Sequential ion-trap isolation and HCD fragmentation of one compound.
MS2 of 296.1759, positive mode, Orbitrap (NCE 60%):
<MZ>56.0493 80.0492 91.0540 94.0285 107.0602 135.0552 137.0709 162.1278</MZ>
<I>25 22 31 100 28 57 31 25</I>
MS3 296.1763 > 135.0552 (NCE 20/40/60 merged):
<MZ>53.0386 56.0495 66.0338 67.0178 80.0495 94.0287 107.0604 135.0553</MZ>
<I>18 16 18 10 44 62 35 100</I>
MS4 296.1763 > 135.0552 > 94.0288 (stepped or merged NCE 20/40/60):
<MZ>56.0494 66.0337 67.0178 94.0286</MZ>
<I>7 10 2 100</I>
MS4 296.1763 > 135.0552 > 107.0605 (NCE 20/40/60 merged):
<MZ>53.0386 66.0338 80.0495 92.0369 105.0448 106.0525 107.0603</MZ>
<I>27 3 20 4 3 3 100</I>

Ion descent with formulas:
C18H22N3O+ -(C11H15N)-> C7H7N2O+ -(C2H3N)-> C5H4NO+
C18H22N3O+ -(C11H15N)-> C7H7N2O+ -(CO)-> C6H7N2+
What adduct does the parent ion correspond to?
[M+H]+
What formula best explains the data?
C18H21N3O
Compound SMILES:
C1C(Cc2ccccc2)CCN1C(=O)c1cnc(C)nc1C
